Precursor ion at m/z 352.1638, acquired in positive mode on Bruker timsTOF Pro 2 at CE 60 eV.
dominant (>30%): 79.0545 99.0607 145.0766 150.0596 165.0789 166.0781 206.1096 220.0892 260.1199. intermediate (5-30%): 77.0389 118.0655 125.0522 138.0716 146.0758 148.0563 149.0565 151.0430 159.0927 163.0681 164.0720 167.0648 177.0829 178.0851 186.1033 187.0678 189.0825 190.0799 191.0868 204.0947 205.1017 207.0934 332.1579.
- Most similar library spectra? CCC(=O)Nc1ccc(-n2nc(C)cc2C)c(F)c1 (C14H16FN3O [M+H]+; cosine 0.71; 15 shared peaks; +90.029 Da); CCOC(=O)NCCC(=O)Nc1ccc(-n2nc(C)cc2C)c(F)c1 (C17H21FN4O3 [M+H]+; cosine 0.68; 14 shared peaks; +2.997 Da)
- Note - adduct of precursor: [M+H]+
- Uncharged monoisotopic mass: 351.1558
- Possible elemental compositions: C14H26ClN3O5 (+1.2 ppm), C13H26N3O6P (+1.7 ppm), C18H20F3N3O (+1.9 ppm), C13H26F4NO3P (-6.0 ppm); 52 CHNOPSFCl formulas within 10 ppm
- Chemical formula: C18H20F3N3O
- Which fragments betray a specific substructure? 77.0389 = phenyl
- Suggested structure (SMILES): Cc1cc(C)n(-c2ccc(NC(=O)C3CCC(F)(F)CC3)cc2F)n1
